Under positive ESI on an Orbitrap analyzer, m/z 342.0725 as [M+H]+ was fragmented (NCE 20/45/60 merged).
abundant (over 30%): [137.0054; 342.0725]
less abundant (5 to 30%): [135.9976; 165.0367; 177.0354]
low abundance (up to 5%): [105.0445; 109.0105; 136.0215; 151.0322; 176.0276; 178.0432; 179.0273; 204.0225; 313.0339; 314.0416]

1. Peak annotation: 177.0354 C8H7N3S+, 165.0367 C9H9OS+, 137.0054 C7H5OS+
2. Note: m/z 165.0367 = C9H9OS+
3. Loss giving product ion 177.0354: C9H9OS
4. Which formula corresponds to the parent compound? C17H15N3OS2
5. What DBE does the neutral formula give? 12
6. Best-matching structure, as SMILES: CCSc1ccc(C(=O)Nc2nc(-c3cccnc3)cs2)cc1
